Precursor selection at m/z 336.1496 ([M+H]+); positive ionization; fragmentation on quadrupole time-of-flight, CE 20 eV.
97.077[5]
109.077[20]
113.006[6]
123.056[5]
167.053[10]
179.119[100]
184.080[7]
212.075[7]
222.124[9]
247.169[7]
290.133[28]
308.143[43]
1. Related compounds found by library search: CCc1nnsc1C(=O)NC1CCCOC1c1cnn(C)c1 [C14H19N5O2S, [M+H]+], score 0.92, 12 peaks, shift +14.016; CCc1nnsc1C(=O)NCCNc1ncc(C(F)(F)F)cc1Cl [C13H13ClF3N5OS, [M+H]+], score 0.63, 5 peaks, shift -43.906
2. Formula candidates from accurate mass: C16H27Cl2NO2 (+1.3 ppm), C15H21N5O2S (+2.2 ppm), C14H26Cl2F3N (+8.6 ppm); 48 CHNOPSFCl formulas within 10 ppm
3. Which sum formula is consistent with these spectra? C15H21N5O2S
4. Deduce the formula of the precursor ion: C15H22N5O2S+
5. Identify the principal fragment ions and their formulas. 222.124 C11H16N3O2+, 179.119 C10H15N2O+, 123.056 C6H7N2O+, 109.077 C6H9N2+, 97.077 C5H9N2+
6. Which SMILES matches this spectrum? CCc1nnsc1C(=O)NC1CCCOC1c1cnn(CC)c1
